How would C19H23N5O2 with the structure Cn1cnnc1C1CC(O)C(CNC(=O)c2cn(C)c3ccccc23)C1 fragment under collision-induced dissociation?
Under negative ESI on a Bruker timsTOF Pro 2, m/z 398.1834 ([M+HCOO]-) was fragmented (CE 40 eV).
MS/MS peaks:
```
peak 352.1766 1.00 <C19H22N5O2->
peak 173.0722 0.65 <C10H9N2O->
peak 334.1656 0.25 <C19H20N5O->
peak 122.0360 0.03 <C5H4N3O->
peak 221.1065 0.02 <C15H13N2->
```
CCS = 193.2
